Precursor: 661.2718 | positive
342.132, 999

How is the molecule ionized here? [2M+Na]+
Monoisotopic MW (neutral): 319.1420
Formula: C17H21NO5
DBE: 8
MS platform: Bruker timsTOF Pro 2
Which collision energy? 20 eV
CCS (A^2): 249.6
